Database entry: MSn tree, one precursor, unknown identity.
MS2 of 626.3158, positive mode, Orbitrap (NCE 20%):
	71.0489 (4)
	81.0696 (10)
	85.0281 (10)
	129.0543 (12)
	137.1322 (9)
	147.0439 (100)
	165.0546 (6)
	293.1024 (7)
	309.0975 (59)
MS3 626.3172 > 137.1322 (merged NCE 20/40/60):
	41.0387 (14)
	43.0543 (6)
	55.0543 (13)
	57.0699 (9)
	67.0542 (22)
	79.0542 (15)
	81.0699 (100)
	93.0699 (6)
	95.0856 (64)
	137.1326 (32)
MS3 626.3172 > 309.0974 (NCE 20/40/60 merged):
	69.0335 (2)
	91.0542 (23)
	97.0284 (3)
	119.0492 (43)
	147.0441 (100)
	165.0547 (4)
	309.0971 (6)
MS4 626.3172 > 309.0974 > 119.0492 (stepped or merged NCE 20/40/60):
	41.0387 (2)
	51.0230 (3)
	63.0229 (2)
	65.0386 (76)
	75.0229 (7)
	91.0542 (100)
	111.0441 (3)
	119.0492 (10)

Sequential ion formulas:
C31H48NO12+ -(C21H31NO12)-> C10H17+
C31H48NO12+ -(C16H31NO5)-> C15H17O7+ -(C7H10O6)-> C8H7O+
adduct	[M+NH4]+
formula	C31H44O12
class	Lipids and lipid-like molecules > Prenol lipids > Terpene glycosides
smiles	Oc1ccc(C=CC(=O)OC2C(CO)OC(OCC=C(C)CCC=C(C)C)C(O)C2OC2OC(C)C(O)C(O)C2O)cc1
name	ligurobustoside C
